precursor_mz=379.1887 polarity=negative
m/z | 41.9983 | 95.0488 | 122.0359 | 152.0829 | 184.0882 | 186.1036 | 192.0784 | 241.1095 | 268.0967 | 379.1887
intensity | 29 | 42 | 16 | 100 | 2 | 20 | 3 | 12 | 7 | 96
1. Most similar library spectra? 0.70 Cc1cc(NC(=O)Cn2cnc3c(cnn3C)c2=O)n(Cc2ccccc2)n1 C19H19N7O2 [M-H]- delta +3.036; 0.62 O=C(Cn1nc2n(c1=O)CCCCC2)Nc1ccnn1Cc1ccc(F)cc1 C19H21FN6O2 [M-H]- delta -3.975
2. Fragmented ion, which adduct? [M-H]-
3. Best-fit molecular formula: C20H24N6O2
4. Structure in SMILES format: Cc1cc(NC(=O)Cn2nc3n(c2=O)CCCCC3)n(Cc2ccccc2)n1
5. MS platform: Orbitrap ID-X, MSn scans merged into one pseudo-MS2
6. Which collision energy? stepped or merged NCE 20/40/45/60
